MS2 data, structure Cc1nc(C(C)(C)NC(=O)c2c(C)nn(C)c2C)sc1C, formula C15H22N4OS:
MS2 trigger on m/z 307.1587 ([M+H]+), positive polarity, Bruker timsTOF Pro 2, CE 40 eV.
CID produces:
BEGIN PEAKS
• picco 87.0275 int. 7
• picco 114.0380 int. 3 C5H8NS+
• picco 137.0715 int. 67 C7H9N2O+
• picco 154.0692 int. 100 C8H12NS+
END PEAKS
Ion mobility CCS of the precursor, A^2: 174.2
